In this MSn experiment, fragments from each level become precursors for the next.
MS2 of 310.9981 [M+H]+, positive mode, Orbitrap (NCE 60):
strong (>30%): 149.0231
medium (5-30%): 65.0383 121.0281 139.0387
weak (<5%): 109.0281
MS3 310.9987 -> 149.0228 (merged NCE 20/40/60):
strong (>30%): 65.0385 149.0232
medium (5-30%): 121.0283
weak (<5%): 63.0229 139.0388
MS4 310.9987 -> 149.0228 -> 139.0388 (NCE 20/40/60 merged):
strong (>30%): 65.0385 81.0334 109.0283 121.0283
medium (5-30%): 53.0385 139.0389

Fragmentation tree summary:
C13H9Cl2N2O3+ -(C5H4Cl2N2)-> C8H5O3+
Question: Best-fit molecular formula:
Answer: C13H8Cl2N2O3
Question: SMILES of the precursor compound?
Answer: O=C(Nc1ncc(Cl)cc1Cl)c1ccc2c(c1)OCO2
